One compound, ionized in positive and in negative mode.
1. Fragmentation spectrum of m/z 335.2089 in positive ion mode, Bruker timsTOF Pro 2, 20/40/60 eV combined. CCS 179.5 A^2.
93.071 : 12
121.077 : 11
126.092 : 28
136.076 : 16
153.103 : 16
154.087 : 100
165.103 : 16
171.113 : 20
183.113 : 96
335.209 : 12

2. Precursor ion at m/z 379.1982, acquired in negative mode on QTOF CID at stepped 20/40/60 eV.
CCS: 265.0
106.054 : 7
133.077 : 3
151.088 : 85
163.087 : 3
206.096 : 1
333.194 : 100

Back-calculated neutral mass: 334.2016 from 335.2089 as [M+H]+; 334.2000 from 379.1982 as [M+HCOO]-.
- what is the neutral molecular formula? C17H26N4O3
- Fragment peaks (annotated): from the [M+H]+ precursor, 183.113 C9H15N2O2+, 171.113 C8H15N2O2+, 154.087 C8H12NO2+, 153.103 C8H13N2O+, 126.092 C7H12NO+
- Structure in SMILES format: O=C(NCC1CCCOC1c1cn[nH]c1)N1CCC2CCC(O)C21
